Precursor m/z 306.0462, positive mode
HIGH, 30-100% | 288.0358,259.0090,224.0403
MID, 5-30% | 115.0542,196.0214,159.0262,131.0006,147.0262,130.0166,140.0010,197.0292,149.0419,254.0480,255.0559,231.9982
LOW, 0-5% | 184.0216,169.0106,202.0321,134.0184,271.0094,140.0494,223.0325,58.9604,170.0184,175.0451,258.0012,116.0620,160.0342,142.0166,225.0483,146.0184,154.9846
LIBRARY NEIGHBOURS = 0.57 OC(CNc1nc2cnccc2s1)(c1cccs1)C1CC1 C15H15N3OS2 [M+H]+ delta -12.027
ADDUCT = [M+H]+
NEUTRAL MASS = 305.0390
CANDIDATE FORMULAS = C14H12ClN3OS (-0.1 ppm), C7H11F3N3O5P (+0.3 ppm), C12H5F6N3 (+0.5 ppm), C9H9F2N5O3S (-1.6 ppm), C11H10ClF2N3O3 (+3.4 ppm); 29 CHNOPSFCl formulas within 5 ppm
FORMULA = C14H12ClN3OS
SMILES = OC(CNc1ncc(Cl)cn1)c1csc2ccccc12
INSTRUMENT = Orbitrap ID-X, MSn scans merged into one pseudo-MS2
COLLISION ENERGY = stepped or merged NCE 15/20/40/60
